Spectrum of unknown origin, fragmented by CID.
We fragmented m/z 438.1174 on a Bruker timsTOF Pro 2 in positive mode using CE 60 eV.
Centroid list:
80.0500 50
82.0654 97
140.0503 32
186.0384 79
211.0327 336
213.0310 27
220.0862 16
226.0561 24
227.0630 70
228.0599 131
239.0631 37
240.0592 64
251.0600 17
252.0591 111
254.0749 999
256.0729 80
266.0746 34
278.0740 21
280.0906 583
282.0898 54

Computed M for [M+H]+: 438.1174 - 1.0073 = 437.1101
Formula: C20H19N7OS2, +2.0 ppm, RDBE 15 (one of 241 candidates at 10 ppm).
Which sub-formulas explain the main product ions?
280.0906 C16H14N3S+, loss of C4H6N4OS
254.0749 C14H12N3S+, loss of C6H8N4OS
252.0591 C14H10N3S+, loss of C6H10N4OS
228.0599 C12H10N3S+, loss of C8H10N4OS
211.0327 C12H7N2S+, loss of C8H13N5OS
Interpreted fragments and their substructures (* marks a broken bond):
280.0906 *CCN(CC*)c1ncnc2sc(-c3ccccc3)cc12
228.0599 *N(*)c1ncnc2sc(-c3ccccc3)cc12
211.0327 *c1ncnc2sc(-c3ccccc3)cc12
Pretty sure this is 2-(4-{6-phenylthieno[2,3-d]pyrimidin-4-yl}piperazin-1-yl)-N-(1,3,4-thiadiazol-2-yl)acetamide, C20H19N7OS2, SMILES O=C(CN1CCN(c2ncnc3sc(-c4ccccc4)cc23)CC1)Nc1nncs1.
